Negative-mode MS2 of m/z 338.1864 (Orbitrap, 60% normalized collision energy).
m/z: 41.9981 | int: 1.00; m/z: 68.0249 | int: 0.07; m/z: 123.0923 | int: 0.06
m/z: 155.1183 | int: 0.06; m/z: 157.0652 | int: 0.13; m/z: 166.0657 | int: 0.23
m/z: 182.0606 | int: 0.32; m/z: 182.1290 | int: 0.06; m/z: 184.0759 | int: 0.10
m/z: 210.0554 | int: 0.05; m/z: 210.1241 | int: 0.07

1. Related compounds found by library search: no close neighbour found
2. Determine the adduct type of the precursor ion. [M-H]-
3. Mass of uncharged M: 339.1947
4. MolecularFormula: C20H25N3O2
5. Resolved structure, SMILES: N1(C)CCC(CNC(=O)CNC(=O)c2ccc3ccccc3c2)CC1
